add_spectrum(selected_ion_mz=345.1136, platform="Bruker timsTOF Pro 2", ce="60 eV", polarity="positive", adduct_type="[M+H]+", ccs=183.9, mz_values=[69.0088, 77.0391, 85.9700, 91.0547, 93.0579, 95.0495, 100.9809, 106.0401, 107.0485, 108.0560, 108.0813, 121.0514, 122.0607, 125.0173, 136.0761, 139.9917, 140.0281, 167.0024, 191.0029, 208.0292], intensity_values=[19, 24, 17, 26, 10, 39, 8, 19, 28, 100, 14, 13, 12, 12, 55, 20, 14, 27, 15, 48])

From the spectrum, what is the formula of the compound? C15H16N6O2S
Structure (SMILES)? Cc1[nH]ncc1-c1nnc(NC(=O)N2CCCc3occc3C2)s1
